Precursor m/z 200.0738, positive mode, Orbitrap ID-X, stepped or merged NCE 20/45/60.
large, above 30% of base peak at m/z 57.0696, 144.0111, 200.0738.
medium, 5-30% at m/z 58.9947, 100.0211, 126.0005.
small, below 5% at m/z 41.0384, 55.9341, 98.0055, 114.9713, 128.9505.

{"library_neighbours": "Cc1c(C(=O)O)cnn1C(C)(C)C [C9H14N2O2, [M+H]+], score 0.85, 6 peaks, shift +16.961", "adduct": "[M+H]+", "neutral_mass": "199.0667", "formula": "C9H13NO2S", "fragments": "144.0111 C5H6NO2S+; 126.0005 C5H4NOS+; 100.0211 C4H6NS+; 98.0055 C4H4NS+; 57.0696 C4H9+", "neutral_losses": "C4H8 (butene) to 144.0111", "smiles": "CC(C)(C)Cc1ncc(C(=O)O)s1", "name": "2-(2,2-dimethylpropyl)-1,3-thiazole-5-carboxylic acid"}
